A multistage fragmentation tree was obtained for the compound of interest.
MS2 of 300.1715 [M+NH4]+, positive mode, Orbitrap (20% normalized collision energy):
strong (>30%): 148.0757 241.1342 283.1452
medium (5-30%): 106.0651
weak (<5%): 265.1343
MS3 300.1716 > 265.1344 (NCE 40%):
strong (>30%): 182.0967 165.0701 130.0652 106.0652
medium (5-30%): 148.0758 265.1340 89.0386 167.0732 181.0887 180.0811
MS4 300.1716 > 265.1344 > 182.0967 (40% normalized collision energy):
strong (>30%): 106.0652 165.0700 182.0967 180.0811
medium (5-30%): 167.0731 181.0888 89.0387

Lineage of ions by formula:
C17H22N3O2+ -(H5NO)-> C17H17N2O+ -(C4H5NO)-> C13H12N+
Formula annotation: C17H18N2O2. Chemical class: Diphenylmethanes. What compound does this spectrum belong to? 4',4''-Methylenebis(acetanilide). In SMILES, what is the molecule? CC(=O)Nc1ccc(Cc2ccc(NC(C)=O)cc2)cc1.
